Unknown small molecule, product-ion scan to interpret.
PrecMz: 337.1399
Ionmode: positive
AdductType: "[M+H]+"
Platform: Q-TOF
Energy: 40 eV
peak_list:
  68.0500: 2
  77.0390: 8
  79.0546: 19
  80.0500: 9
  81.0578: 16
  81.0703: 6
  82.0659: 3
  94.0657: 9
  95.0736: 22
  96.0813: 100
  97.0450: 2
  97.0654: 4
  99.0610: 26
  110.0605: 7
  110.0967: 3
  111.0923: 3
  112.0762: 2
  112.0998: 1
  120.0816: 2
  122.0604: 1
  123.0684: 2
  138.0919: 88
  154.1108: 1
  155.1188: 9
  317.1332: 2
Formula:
C14H22F2N2O3S
Structure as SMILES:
Cc1noc(C)c1CC(C)NS(=O)(=O)CC1CCC(F)(F)C1
Which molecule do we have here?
1-(3,3-difluorocyclopentyl)-N-[1-(3,5-dimethyl-1,2-oxazol-4-yl)propan-2-yl]methanesulfonamide
